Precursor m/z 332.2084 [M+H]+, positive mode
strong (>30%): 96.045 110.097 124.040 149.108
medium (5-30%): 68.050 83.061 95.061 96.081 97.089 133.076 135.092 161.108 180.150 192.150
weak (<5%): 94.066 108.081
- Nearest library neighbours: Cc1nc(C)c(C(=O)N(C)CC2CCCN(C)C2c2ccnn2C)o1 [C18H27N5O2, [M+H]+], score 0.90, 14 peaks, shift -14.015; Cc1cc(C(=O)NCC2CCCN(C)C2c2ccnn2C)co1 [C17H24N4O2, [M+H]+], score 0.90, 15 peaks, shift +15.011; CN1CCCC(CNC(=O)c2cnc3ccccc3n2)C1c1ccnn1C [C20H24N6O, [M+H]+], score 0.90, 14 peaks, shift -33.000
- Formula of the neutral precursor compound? C17H25N5O2
- Structural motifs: amide, tertiary amine, piperidine, pyrazole
- What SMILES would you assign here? Cc1nc(C)c(C(=O)NCC2CCCN(C)C2c2ccnn2C)o1
- Instrument: Bruker timsTOF Pro 2
- Energy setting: 40 eV
- Collision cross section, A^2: 184.6
